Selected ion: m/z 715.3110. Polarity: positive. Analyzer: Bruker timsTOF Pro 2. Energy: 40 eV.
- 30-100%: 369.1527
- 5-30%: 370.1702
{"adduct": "[2M+Na]+", "formula": "C15H21F3N4O2"}
